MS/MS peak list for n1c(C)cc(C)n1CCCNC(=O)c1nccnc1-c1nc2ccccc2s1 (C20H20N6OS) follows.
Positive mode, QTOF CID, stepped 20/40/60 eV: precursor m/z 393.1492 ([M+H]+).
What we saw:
{mz:109.077 ab:14 / mz:137.108 ab:58 / mz:158.007 ab:4 / mz:185.018 ab:44 / mz:212.028 ab:70 / mz:214.028 ab:5 / mz:226.044 ab:3 / mz:239.039 ab:21 / mz:240.023 ab:100 / mz:242.021 ab:7 / mz:297.081 ab:30 / mz:393.150 ab:99}
